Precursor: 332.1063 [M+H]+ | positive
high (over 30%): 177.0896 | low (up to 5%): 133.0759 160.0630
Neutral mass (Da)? 331.0991. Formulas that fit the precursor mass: C16H17N3O3S (-0.1 ppm), C19H13F4N (+1.8 ppm), C12H21F3NO2PS (+2.3 ppm), C16H15ClFN5 (-3.0 ppm); 33 CHNOPSFCl formulas within 5 ppm. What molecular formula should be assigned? C16H17N3O3S. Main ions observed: 177.0896 C9H11N3O+, 133.0759 C8H9N2+. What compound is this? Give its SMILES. Cc1ccc(S(=O)(=O)N2c3ccccc3NCC2C(N)=O)cc1. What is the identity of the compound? 1-[(4-methylphenyl)sulfonyl]-1,2,3,4-tetrahydro-2-quinoxalinecarboxamide. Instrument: Orbitrap ID-X. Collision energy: NCE 15.
